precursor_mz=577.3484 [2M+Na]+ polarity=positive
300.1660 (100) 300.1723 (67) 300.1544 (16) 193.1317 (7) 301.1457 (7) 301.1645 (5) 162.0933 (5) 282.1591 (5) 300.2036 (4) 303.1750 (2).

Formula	C15H23N3O2
Fragments	193.1317 C9H18N2NaO+
Smiles	Cc1cc[nH]c1C(=O)NC1CCC(=O)NC1C(C)(C)C
Instrument	Bruker timsTOF Pro 2
Collision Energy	40 eV
Ccs	242.1
